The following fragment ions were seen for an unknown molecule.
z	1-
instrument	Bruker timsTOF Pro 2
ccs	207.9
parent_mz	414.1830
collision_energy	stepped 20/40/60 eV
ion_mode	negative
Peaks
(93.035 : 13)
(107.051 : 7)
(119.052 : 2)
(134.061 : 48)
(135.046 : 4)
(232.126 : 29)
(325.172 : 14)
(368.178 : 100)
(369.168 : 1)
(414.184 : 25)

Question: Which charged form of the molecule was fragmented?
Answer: [M+HCOO]-
Question: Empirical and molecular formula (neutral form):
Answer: C21H24FN3O2
Question: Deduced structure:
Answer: O=C(NC1CCN(Cc2ccc(F)cc2)CC1)NC1COc2ccccc21
Question: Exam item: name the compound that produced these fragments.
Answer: 3-(2,3-dihydro-1-benzofuran-3-yl)-1-{1-[(4-fluorophenyl)methyl]piperidin-4-yl}urea
